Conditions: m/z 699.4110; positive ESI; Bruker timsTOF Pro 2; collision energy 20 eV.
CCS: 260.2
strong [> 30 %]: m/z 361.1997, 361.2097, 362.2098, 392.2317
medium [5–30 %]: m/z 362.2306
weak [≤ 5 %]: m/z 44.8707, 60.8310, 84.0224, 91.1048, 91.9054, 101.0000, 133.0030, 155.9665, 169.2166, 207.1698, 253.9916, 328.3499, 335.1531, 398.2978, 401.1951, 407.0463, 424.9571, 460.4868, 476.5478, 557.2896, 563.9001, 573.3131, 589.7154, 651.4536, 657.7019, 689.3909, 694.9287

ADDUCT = [2M+Na]+
NEUTRAL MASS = 338.2107
FORMULA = C20H26N4O
PRECURSOR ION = C40H52N8NaO2+
FRAGMENTS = 361.1997 C20H26N4NaO+
SMILES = c12cccc3c1C(CCC2)CC3NC(=O)N(C)C(C)c1cnn(C)c1
NAME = 3-(1,2,2a,3,4,5-hexahydroacenaphthylen-1-yl)-1-methyl-1-[1-(1-methyl-1H-pyrazol-4-yl)ethyl]urea
